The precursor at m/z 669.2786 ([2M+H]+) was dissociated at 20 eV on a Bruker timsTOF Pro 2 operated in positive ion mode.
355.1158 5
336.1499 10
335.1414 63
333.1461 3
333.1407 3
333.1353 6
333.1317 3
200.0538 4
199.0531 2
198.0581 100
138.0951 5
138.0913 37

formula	C17H22N2O3S
smiles	c1cc(NS(C)(=O)=O)ccc1C(C)Nc1ccc(C)cc1OC
